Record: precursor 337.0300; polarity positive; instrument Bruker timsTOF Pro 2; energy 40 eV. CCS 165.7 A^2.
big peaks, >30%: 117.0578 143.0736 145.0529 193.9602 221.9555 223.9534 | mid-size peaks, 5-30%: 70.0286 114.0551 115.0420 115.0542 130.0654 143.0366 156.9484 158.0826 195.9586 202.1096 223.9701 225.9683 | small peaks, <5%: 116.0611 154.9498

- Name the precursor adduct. [M+H]+
- Formula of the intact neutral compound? C13H13BrN4O2
- Annotated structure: N1(C(=O)c2cn(-c3ccccc3Br)nn2)CCOCC1
